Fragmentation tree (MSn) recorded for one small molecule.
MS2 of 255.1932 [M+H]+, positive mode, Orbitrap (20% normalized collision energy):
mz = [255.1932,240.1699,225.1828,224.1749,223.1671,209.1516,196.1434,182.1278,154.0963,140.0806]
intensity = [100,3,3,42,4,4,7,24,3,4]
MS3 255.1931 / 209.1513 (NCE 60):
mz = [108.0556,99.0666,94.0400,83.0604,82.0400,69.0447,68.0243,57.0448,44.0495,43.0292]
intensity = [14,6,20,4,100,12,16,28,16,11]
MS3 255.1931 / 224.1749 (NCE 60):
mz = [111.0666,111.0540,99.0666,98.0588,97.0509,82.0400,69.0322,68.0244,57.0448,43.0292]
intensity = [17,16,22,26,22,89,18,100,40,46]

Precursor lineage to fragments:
C11H23N6O+, minus C2H6O gives C9H17N6+
C11H23N6O+, minus CH3O gives C10H20N6+
Formula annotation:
C11H22N6O
Proposed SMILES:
CCCNc1nc(NCCC)nc(N(C)OC)n1
